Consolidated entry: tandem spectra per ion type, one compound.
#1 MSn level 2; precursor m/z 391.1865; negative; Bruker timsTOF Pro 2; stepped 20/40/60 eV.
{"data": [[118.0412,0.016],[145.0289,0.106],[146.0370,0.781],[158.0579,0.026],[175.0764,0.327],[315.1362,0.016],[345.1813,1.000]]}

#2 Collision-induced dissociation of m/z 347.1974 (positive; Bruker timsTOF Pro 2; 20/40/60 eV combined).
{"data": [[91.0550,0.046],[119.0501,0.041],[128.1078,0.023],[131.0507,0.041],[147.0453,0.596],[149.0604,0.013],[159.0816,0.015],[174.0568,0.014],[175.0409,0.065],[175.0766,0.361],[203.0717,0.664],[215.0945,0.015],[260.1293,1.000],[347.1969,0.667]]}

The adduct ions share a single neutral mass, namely 346.1883 from 391.1865 as [M+HCOO]-; 346.1901 from 347.1974 as [M+H]+.
1. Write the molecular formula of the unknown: C19H26N2O4
2. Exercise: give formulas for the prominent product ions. from the [M+H]+ precursor, 260.1293 C15H18NO3+, 203.0717 C12H11O3+, 175.0766 C11H11O2+, 175.0409 C10H7O3+, 147.0453 C9H7O2+
3. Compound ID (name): 6-ethoxy-N-[2-(morpholin-4-yl)propyl]-2H-chromene-3-carboxamide
4. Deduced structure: CCOc1ccc2c(c1)C=C(C(=O)NCC(C)N1CCOCC1)CO2
